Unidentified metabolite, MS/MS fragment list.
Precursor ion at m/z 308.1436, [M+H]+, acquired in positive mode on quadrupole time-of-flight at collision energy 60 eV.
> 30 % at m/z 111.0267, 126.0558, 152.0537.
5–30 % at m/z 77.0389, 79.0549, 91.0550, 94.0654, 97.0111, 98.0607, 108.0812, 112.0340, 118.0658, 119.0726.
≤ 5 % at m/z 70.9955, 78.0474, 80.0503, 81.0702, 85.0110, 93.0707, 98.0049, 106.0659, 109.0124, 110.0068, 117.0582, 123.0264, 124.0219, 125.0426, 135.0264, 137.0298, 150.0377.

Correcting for [M+H]+, the parent compound comes out at 308.1436 - 1.0073 = 307.1363 Da.
Mass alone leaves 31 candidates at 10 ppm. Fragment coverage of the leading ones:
C12H22FN3O3S -0.9 ppm, 94%
C13H26NO3PS -2.5 ppm, 93%
C15H21N3O2S +2.9 ppm, 99%
C8H18FN9OS +7.9 ppm, 88%
C10H19F2N7S -8.9 ppm, 85%
The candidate C15H21N3O2S wins on explained fragment intensity; error +2.9 ppm, RDBE 7.
Explained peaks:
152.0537 C8H10NS+, loss of C7H12N2O2
150.0377 C8H8NS+, loss of C7H14N2O2
126.0558 C6H8NO2+, loss of C9H14N2S
98.0607 C5H8NO+, loss of C10H14N2OS
What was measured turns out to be CN(CCN1C(=O)CCC1=O)Cc1nc2c(s1)CCCC2, i.e. C15H21N3O2S.
